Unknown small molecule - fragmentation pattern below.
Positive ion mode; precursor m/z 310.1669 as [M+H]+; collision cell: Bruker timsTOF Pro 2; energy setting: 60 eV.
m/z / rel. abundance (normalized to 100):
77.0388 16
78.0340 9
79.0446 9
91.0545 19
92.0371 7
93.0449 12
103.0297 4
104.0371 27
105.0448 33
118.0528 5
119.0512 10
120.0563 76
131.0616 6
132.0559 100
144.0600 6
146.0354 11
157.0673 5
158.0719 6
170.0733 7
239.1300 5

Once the [M+H]+ adduct is accounted for, M = 310.1669 - 1.0073 = 309.1596 Da.
Only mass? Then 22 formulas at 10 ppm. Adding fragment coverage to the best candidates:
C14H20FN5O2 -1.6 ppm, 99%
C17H19N5O +2.1 ppm, 96%
C15H24N3O2P -3.2 ppm, 96%
C14H23N5OS -8.8 ppm, 97%
Coverage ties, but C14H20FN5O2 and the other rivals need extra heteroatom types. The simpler C17H19N5O is right (+2.1 ppm; RDBE 11).
Fragment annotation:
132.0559 C7H6N3+, loss of C10H14N2O
120.0563 C6H6N3+, loss of C11H14N2O
105.0448 C6H5N2+, loss of C11H15N3O
104.0371 C6H4N2+, loss of C11H16N3O
91.0545 C7H7+, loss of C10H13N5O
Answer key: 4-[(3aR,6aR)-3a-(5-ethyl-1,3,4-oxadiazol-2-yl)-octahydrocyclopenta[c]pyrrol-2-yl]pyridine-3-carbonitrile (C17H19N5O); SMILES CCc1nnc(C23CCCC2CN(c2ccncc2C#N)C3)o1
